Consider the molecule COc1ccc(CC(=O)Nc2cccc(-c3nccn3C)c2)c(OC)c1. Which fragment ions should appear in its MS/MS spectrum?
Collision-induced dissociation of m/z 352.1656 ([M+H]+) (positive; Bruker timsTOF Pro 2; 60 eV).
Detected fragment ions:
BEGIN PEAKS
91.0545 <7>
121.0653 <18>
145.0765 <17>
146.0844 <19>
172.0875 <16>
173.0951 <27>
174.1028 <13>
200.0823 <100>
END PEAKS
Ion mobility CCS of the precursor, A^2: 193.1
